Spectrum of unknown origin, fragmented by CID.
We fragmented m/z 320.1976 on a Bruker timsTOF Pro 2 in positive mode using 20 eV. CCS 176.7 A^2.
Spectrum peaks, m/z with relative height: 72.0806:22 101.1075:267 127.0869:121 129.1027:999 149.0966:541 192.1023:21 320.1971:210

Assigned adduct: [M+H]+. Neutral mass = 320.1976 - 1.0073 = 319.1903 Da.
For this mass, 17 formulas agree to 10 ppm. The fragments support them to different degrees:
C10H25N9OS +0.1 ppm, 99%
C17H25N3O3 +2.3 ppm, 100%
C11H26N7O2P +5.5 ppm, 99%
C10H22FN9O2 +7.1 ppm, 100%
Equal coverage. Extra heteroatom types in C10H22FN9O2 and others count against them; C17H25N3O3 stands (+2.3 ppm, RDBE 7).
Breaking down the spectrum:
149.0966 C10H13O+, loss of C7H13N3O2
129.1027 C6H13N2O+, loss of C11H13NO2
127.0869 C6H11N2O+, loss of C11H15NO2
101.1075 C5H13N2+, loss of C12H13NO3
These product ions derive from Cc1cc(CCNC(=O)N2CC(=O)N(C)C(C)C2)cc(C)c1O, molecular formula C17H25N3O3.
Stereochemistry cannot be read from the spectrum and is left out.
